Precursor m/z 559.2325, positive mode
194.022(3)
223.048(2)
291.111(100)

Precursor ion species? [2M+Na]+. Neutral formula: C16H16N2O2. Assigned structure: c1(=O)[nH]c2ccccc2cc1C(=O)N1CC=C(C)CC1. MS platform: Bruker timsTOF Pro 2. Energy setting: 40 eV. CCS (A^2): 244.1.
